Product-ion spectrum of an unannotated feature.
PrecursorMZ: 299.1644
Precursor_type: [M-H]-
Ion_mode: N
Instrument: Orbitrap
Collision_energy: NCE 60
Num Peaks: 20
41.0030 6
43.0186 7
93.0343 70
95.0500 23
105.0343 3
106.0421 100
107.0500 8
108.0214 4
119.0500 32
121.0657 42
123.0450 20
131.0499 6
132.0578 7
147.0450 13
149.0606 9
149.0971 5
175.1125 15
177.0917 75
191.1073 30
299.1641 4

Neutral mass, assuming [M-H]-: 299.1644 + 1.0073 = 300.1717 Da.
5 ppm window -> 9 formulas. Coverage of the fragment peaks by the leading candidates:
C14H25ClN4O 0.0 ppm, 70%
C13H25N4O2P +0.5 ppm, 100%
C12H21FN6O2 +2.2 ppm, 100%
C19H24O3 -2.9 ppm, 100%
C10H26FN4O3P -3.3 ppm, 54%
Coverage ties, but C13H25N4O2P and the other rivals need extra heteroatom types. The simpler C19H24O3 is right (-2.9 ppm; RDBE 8).
Identify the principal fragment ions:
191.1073 C12H15O2-, loss of C7H8O
177.0917 C11H13O2-, loss of C8H10O
121.0657 C8H9O-, loss of C11H14O2
119.0500 C8H7O-, loss of C11H16O2
106.0421 C7H6O-, loss of C12H17O2
95.0500 C6H7O-, loss of C13H16O2
93.0343 C6H5O-, loss of C13H18O2
These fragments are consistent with (+)-Centrolobol, C19H24O3 (Oc1ccc(CCCCC(O)CCc2ccc(O)cc2)cc1).
From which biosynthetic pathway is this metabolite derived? Shikimates and Phenylpropanoids; Diarylheptanoids
